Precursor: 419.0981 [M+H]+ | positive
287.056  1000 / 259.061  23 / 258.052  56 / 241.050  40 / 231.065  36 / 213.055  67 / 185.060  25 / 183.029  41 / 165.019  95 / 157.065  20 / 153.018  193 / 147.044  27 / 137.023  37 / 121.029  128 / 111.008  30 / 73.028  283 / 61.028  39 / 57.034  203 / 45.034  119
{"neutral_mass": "418.0900", "candidate_formulas": "C20H18O10 (+2.0 ppm), C14H28ClN2O4PS2 (-2.0 ppm), C18H23FO6S2 (-2.8 ppm); 126 CHNOPSFCl formulas within 5 ppm", "formula": "C20H18O10", "fragments": "287.056 C15H11O6+, 153.018 C7H5O4+, 73.028 C3H5O2+, 57.034 C3H5O+, 45.034 C2H5O+", "class": "Flavonoids / Flavonoid glycosides", "groups": "phenol, alcohol, glycoside, benzene ring", "smiles": "O=c1c(OC2OCC(O)C(O)C2O)c(-c2ccc(O)cc2)oc2cc(O)cc(O)c12", "reported_from": "Rosa gallica, Rosa chinensis", "instrument": "Orbitrap ID-X", "collision_energy": "NCE 60"}
